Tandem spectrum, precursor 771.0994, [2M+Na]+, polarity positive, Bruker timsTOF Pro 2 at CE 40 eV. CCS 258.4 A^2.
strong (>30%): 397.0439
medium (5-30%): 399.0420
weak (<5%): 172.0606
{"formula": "C15H13F3N2O4S", "precursor_ion": "C30H26F6N4NaO8S2+", "smiles": "CN(c1ccccc1C(N)=O)S(=O)(=O)c1ccc(OC(F)(F)F)cc1"}
